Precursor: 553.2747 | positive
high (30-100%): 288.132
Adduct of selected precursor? [2M+Na]+
Formula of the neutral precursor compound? C13H19N3O3
MS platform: Bruker timsTOF Pro 2
CE: stepped 20/40/60 eV
CCS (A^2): 279.5
